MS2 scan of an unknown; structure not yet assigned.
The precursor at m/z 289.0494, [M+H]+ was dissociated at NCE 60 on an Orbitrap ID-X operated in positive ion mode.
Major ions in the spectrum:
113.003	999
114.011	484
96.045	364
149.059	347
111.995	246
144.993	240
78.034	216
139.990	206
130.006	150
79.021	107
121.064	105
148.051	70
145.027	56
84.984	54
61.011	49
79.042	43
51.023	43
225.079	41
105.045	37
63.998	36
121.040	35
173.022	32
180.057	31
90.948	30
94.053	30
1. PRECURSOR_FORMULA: C13H10ClN4O2+
2. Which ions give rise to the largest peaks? 114.011 C5H5ClN+; 111.995 C5H3ClN+; 78.034 C5H4N+
3. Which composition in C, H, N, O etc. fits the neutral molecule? C13H9ClN4O2
4. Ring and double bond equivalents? 11
5. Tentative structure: O=C(Nc1ccc2[nH]c(=O)[nH]c2c1)c1ccncc1Cl
